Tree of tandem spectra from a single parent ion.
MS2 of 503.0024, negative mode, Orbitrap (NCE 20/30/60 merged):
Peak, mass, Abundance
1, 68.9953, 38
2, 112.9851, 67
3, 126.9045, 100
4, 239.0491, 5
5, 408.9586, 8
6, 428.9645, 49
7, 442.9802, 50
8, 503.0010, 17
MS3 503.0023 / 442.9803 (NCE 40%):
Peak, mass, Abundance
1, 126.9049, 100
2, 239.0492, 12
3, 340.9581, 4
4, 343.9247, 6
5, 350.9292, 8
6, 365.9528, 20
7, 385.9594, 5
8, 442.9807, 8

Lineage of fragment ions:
C17H14F2IN4O4-, minus C2H4O2 gives C15H10F2IN4O2-
What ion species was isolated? [M-H]-. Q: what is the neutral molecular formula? C17H15F2IN4O4. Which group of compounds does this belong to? Pyrido2,3-dpyrimidines. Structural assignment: c12c(Nc3ccc(I)cc3F)c(F)c(=O)n(C)c1ncn(CC(O)CO)c2=O.
